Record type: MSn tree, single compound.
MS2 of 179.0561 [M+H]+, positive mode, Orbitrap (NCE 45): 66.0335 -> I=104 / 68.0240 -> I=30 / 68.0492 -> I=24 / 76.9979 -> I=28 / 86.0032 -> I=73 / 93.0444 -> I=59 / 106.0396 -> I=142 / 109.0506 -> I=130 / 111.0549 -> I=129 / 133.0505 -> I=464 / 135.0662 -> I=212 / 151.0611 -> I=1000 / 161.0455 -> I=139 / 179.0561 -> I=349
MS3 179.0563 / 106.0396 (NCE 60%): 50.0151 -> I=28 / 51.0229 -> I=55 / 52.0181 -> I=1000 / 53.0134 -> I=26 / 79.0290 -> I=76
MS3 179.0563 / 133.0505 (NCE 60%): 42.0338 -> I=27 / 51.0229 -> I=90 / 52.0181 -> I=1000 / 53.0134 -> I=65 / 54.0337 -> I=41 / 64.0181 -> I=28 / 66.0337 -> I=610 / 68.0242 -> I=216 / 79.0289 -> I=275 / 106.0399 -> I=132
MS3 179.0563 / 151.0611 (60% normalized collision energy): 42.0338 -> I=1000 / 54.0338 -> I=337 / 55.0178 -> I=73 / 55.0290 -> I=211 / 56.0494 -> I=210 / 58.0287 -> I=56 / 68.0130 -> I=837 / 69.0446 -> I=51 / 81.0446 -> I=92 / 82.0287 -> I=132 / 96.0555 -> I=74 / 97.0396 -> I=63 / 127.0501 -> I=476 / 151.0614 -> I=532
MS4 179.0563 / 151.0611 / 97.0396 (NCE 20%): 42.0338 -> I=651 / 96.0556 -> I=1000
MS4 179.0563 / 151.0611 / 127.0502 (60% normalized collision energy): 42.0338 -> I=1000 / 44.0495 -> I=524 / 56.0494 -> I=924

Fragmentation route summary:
C7H7N4O2+, minus CH2O2 gives C6H5N4+
C7H7N4O2+, minus CO gives C6H7N4O+, minus C2H2N2 gives C4H5N2O+
FORMULA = C7H6N4O2
SMILES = Cc1nc2ncnn2cc1C(=O)O
